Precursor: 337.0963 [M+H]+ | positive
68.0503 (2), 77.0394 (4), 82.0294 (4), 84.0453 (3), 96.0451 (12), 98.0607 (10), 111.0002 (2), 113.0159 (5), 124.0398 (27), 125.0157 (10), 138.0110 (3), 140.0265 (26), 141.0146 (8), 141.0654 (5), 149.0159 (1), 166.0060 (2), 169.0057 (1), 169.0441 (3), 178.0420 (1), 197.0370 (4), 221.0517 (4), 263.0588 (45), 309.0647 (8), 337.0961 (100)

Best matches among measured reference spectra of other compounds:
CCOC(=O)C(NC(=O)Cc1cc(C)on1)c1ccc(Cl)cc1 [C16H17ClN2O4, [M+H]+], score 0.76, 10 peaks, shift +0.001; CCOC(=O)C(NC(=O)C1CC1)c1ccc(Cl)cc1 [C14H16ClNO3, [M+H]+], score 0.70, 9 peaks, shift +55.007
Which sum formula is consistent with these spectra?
C16H17ClN2O4
The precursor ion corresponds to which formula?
C16H18ClN2O4+
Can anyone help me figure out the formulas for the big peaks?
309.0647 C14H14ClN2O4+; 263.0588 C13H12ClN2O2+; 141.0654 C6H9N2O2+; 140.0265 C7H7ClN+; 125.0157 C7H6Cl+; 124.0398 C6H6NO2+; 98.0607 C5H8NO+; 96.0451 C5H6NO+
From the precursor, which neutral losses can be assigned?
C2H4 (ethylene) to 309.0647
Suggested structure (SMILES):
CCOC(=O)C(NC(=O)c1oc(C)nc1C)c1ccc(Cl)cc1
Identified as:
ethyl 2-(4-chlorophenyl)-2-[(2,4-dimethyl-1,3-oxazol-5-yl)formamido]acetate
MS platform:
Bruker timsTOF Pro 2
CE:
20/40/60 eV combined
